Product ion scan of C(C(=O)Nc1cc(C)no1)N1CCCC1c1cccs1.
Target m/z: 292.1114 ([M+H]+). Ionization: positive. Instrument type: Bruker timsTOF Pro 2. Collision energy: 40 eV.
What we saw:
DOMINANT, 30-100% | 137.0427 [C8H9S+],97.0109 [C5H5S+],103.0546
INTERMEDIATE, 5-30% | 135.0268 [C8H7S+],91.0545,111.0269 [C6H7S+],166.0691 [C9H12NS+],110.0605 [C6H8NO+]
